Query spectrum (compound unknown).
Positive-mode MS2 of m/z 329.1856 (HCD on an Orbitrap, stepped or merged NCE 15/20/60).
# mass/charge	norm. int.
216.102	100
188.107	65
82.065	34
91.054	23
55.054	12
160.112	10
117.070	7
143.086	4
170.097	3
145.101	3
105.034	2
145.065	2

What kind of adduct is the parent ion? [M+H]+. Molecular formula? C19H24N2O3. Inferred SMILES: O=C(NCC1C2COCC12)C(c1ccccc1)N1CCCCC1=O.
